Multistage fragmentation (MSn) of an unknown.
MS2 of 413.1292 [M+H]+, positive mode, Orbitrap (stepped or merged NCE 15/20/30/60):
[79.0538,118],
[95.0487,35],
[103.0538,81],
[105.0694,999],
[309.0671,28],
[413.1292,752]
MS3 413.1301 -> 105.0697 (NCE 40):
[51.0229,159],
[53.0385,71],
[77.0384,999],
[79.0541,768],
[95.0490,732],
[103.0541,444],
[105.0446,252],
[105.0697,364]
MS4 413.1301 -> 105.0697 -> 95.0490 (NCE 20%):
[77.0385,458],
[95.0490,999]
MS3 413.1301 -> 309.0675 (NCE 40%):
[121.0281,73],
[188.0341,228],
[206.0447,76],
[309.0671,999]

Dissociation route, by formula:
C25H18FN2O3+ -(C17H9FN2O3)-> C8H9+
C25H18FN2O3+ -(C8H8)-> C17H10FN2O3+
1. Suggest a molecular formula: C25H17FN2O3
2. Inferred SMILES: c12c(=O)c3ccccc3oc1nc(-c1ccccc1F)n(CCc1ccccc1)c2=O
